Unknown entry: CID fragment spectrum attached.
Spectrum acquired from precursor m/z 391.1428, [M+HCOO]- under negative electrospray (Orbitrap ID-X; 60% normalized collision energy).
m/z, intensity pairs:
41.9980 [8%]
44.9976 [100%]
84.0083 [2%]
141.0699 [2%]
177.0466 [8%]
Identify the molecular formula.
C19H23ClN2O2
Tentative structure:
Cn1cccc1C(O)CNC(=O)C1(c2ccc(Cl)cc2)CCCC1
